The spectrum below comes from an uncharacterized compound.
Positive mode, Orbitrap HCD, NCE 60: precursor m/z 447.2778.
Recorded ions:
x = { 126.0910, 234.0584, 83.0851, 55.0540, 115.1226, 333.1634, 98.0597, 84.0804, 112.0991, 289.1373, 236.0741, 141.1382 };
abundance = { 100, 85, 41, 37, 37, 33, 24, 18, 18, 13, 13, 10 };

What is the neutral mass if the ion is [M+H]+? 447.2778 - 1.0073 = 446.2705 Da.
We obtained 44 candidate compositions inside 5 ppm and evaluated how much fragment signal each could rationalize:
C16H34N10O5 -1.9 ppm, 100%
C24H38N4O2S -2.3 ppm, 100%
C15H40FN8O2PS -2.5 ppm, 74%
Explained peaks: C24H38N4O2S ties C16H34N10O5. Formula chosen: C24H38N4O2S (-2.3 ppm, RDBE 8).
What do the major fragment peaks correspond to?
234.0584 C12H12NO2S+, loss of C12H27N3
126.0910 C7H12NO+, loss of C17H27N3OS
115.1226 C6H15N2+, loss of C18H24N2O2S
83.0851 C6H11+, loss of C18H28N4O2S
55.0540 C4H7+, loss of C20H32N4O2S
Substructures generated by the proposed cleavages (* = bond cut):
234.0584 *CCNC(=O)C1CCc2sc(C(*)=O)cc2C1
126.0910 *C(=O)N1CCC(C)CC1
115.1226 *N1CCN(CC)CC1
83.0851 *CCC(C)CC*
Solution: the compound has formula C24H38N4O2S and SMILES CCN1CCN(CCNC(=O)C2CCc3sc(C(=O)N4CCC(C)CC4)cc3C2)CC1.
Stereoisomers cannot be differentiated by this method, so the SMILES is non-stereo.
